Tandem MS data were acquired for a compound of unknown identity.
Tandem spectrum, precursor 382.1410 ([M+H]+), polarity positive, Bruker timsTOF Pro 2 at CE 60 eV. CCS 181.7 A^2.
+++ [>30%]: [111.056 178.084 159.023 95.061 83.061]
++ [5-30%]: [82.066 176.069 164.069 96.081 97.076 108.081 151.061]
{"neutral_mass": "381.1334", "precursor_ion": "C15H23F3N3O3S+", "fragments": "178.084 C8H11F3N+, 176.069 C8H9F3N+, 95.061 C5H7N2+, 83.061 C4H7N2+, 82.066 C5H8N+", "formula": "C15H22F3N3O3S", "rdbe": "5", "groups": "sulfonamide; piperidine; pyrazole; trifluoromethyl", "smiles": "Cc1cnn(C)c1S(=O)(=O)N1CCC(C(F)(F)F)C2(CCOCC2)C1"}
